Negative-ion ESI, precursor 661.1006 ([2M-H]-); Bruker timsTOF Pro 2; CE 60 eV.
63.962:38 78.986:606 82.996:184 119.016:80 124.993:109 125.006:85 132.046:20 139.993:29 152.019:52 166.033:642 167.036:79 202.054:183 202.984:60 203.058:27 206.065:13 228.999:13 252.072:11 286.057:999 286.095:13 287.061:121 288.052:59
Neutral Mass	331.0548
Formula	C13H17NO5S2
Precursor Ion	C26H33N2O10S4-
Fragments	286.057 C12H16NO3S2-, 202.054 C8H12NO3S-, 166.033 C8H8NOS-, 82.996 C4H3S-, 78.986 CH3O2S-
Groups	carboxylic acid, amide, sulfone, thiophene
Smiles	CC(CS(C)(=O)=O)N(C(=O)c1ccc(C(=O)O)s1)C1CC1
